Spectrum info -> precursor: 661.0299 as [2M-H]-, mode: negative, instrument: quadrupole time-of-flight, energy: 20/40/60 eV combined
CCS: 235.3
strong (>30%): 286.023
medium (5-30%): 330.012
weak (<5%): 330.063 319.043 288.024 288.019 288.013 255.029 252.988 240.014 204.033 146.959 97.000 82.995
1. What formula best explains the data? C12H13NO6S2
2. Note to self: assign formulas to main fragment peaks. 286.023 C11H12NO4S2-; 82.995 C4H3S-
3. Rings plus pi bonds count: 7
4. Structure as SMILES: COCC(NS(=O)(=O)c1csc(C(=O)O)c1)c1ccco1
